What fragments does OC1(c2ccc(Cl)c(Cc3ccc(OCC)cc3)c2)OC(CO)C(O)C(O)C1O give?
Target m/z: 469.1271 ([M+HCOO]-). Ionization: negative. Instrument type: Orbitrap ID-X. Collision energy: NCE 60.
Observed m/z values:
strong (>30%): 303.0779 245.0726 236.0467 208.0520 181.0652 59.0133
medium (5-30%): 266.0934 238.0625 237.0547 209.0963 209.0599 180.0574
